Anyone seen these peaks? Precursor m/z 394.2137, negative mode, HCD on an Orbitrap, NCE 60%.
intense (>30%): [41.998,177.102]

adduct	[M-H]-
candidate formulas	C14H31FN7O3P (-0.1 ppm), C23H29N3O3 (+0.2 ppm), C17H35Cl2N5O (-2.3 ppm); 26 CHNOPSFCl formulas within 5 ppm
formula	C23H29N3O3
fragments	41.998 CNO-
diagnostic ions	41.998 = cyanate
smiles	c1cccc(CNC(=O)C(C)NC(=O)C(c2ccccc2)N2CCC(O)CC2)c1
